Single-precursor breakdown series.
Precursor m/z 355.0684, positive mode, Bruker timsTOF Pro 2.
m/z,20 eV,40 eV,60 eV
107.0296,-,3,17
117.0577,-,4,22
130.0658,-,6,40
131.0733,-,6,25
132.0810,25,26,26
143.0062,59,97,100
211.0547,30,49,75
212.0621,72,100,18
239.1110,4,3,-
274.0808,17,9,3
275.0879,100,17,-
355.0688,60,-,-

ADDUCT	[M+H]+
FORMULA	C16H16ClFN2O2S
SMILES	c1cc(S(N)(=O)=O)cc2c1CCCN2Cc1cccc(Cl)c1F
